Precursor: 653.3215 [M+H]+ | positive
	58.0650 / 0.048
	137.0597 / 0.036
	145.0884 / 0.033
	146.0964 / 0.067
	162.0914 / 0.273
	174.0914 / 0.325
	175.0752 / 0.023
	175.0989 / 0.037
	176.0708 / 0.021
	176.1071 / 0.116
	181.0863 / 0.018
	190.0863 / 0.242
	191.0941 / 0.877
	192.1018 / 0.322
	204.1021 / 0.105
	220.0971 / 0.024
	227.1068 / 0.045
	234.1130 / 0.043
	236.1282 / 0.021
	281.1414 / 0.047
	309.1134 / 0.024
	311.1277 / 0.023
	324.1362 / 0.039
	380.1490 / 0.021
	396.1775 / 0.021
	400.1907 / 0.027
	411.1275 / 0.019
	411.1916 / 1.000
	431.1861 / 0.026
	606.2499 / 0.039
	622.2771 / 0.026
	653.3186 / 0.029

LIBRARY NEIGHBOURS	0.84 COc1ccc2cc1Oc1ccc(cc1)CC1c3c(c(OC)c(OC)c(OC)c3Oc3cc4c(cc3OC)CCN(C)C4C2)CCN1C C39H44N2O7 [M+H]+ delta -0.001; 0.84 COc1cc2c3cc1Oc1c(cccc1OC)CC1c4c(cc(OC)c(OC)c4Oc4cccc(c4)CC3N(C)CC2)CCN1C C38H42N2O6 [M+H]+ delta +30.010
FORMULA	C39H44N2O7
CLASS	Tannins
SMILES	c1cc(OC)c2cc1CC1c3c(c(OC)c(OC)c(OC)c3Oc3cc4c(cc3OC)CCN(C)C4Cc3ccc(cc3)O2)CCN1C
NAME	Hernandezine
MAIN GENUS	Thalictrum
INSTRUMENT	Orbitrap ID-X
COLLISION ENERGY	NCE 45
